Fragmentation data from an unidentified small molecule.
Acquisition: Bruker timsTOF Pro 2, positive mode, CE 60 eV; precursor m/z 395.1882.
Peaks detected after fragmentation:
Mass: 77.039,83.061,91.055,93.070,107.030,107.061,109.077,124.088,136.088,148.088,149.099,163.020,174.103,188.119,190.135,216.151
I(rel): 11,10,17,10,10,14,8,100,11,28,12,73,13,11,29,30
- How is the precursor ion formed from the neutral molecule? [M+H]+
- Molecular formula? C22H23FN4O2
- Propose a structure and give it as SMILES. Cc1cc(N2C3CCC2CC(NC(=O)c2cc4cc(F)ccc4o2)C3)nc(C)n1
